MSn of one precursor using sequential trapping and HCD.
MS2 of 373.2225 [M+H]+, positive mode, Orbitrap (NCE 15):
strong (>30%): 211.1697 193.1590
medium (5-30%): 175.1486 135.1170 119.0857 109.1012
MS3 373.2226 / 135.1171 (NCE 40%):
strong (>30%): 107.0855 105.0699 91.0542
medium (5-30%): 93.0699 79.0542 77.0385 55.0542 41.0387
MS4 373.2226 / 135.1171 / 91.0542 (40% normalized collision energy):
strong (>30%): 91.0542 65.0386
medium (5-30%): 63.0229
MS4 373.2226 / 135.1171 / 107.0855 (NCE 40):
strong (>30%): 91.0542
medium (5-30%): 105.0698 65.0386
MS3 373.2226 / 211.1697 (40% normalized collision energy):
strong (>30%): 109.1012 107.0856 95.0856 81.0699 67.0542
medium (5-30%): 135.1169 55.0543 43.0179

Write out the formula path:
C19H33O7+, minus C9H18O7 gives C10H15+, minus C3H8 gives C7H7+
C19H33O7+, minus C9H18O7 gives C10H15+, minus C2H4 gives C8H11+
C19H33O7+, minus C6H10O5 gives C13H23O2+
Formula: C19H32O7
Np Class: Terpenoids; Apocarotenoids
Smiles: CC1=CC(=O)CC(C)(C)C1CCC(C)OC1OC(CO)C(O)C(O)C1O
Name: 3,5,5-Trimethyl-4-[3-(beta-D-glucopyranosyloxy)butyl]-2-cyclohexene-1-one
Reported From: Epimedium sagittatum, Epimedium grandiflorum
